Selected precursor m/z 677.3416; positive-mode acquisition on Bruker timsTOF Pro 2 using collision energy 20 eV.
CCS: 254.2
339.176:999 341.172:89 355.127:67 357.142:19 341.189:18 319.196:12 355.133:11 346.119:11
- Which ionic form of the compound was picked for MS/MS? [2M+H]+
- Enter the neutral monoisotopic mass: 338.1664
- What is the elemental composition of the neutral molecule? C17H26N2O3S
